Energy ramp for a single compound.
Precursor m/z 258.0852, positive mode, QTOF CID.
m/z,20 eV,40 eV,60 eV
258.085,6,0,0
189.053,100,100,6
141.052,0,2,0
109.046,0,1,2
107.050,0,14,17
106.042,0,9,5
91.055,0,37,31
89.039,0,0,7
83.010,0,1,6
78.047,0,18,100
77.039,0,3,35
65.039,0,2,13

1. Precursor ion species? [M+H]+
2. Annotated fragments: 189.053 C9H8F3O+, 107.050 C7H7O+, 91.055 C7H7+, 77.039 C6H5+, 65.039 C5H5+
3. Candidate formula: C11H10F3N3O
4. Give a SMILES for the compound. c1cc(Cn2ccnn2)cc(OCC(F)(F)F)c1
